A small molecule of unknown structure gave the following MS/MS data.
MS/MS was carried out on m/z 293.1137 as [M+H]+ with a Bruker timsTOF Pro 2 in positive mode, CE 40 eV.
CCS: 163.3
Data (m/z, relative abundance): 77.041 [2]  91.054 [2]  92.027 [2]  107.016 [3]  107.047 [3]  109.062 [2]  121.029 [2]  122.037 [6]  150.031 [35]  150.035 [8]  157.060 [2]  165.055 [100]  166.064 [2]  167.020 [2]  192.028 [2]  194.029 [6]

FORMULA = C14H16N2O5
GROUPS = amide; imide; methoxy; benzene ring
SMILES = C1(=O)NC(=O)CCC1NC(=O)c1c(OC)cccc1OC
